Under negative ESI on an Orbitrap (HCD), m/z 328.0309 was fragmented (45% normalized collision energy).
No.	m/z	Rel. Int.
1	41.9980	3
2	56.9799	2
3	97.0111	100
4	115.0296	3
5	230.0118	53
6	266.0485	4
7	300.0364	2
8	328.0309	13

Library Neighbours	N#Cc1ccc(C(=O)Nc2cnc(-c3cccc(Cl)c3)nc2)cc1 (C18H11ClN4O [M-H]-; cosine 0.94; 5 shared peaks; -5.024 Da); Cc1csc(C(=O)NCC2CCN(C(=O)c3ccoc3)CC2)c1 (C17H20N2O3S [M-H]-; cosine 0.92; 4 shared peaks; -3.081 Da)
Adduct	[M-H]-
Candidate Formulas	C6H16Cl2F2N5O2P (-1.5 ppm), C16H12ClN3OS (-2.4 ppm), C9H3F4N9O (-4.5 ppm); 47 CHNOPSFCl formulas within 5 ppm
Formula	C16H12ClN3OS
Precursor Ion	C16H11ClN3OS-
Fragments	230.0118 C11H5ClN3O-; 97.0111 C5H5S-; 41.9980 CNO-
Groups	amide, benzene ring, thiophene, pyrimidine, aryl chloride
Smiles	Cc1ccc(C(=O)Nc2cnc(-c3cccc(Cl)c3)nc2)s1
